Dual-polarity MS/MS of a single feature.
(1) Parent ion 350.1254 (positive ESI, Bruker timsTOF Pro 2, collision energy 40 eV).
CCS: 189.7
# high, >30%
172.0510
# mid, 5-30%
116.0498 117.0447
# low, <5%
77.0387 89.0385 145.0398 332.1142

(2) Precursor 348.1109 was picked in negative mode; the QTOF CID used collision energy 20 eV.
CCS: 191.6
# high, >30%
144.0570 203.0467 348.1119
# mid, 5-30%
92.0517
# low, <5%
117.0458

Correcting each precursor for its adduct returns 349.1181 from 350.1254 as [M+H]+, 349.1182 from 348.1109 as [M-H]-.
1. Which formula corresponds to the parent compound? C18H15N5O3
2. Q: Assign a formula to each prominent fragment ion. from the [M-H]- precursor, 203.0467 C10H7N2O3-; 144.0570 C8H6N3-; 117.0458 C7H5N2-; 92.0517 C6H6N-
3. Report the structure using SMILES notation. CC1Oc2ccc(NC(=O)c3cnn(-c4ccccc4)n3)cc2NC1=O
